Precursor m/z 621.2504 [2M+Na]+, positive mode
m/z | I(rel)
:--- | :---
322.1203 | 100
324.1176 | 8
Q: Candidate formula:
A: C13H21N3O3S
Q: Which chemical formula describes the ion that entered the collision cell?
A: C26H42N6NaO6S2+
Q: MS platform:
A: Bruker timsTOF Pro 2
Q: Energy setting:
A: 40 eV
Q: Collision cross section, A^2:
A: 249.1
